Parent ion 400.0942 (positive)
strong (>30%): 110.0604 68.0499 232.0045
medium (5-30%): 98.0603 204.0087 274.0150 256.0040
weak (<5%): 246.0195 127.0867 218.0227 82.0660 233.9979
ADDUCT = [M+H]+
CANDIDATE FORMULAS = C17H16F3N3O3S (+1.2 ppm), C10H24F2N3O5PS2 (+1.5 ppm), C17H11F2N7O3 (-5.6 ppm), C15H18FN5O3S2 (+8.6 ppm), C26H13N3S (+9.8 ppm); 190 CHNOPSFCl formulas within 10 ppm
FORMULA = C17H16F3N3O3S
PRECURSOR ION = C17H17F3N3O3S+
FRAGMENTS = 274.0150 C11H7F3NO2S+, 256.0040 C11H5F3NOS+, 246.0195 C10H7F3NOS+, 232.0045 C9H5F3NOS+, 204.0087 C8H5F3NS+, 110.0604 C6H8NO+, 98.0603 C5H8NO+, 68.0499 C4H6N+
GROUPS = amide, lactam, thioether, benzene ring, trifluoromethyl
SMILES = Cc1noc(C)c1CNC(=O)CC1Sc2ccc(C(F)(F)F)cc2NC1=O
INSTRUMENT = Bruker timsTOF Pro 2
COLLISION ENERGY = 40 eV
CCS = 192.3
